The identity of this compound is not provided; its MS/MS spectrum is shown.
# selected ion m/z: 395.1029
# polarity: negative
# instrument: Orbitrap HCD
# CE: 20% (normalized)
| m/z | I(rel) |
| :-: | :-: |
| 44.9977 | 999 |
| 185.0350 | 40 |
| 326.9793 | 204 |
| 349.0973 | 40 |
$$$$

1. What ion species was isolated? [M+HCOO]-
2. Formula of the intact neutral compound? C15H18N4O4S
3. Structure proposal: N1(S(C)(=O)=O)CCN(C(=O)Cn2c(=O)cnc3ccccc32)CC1
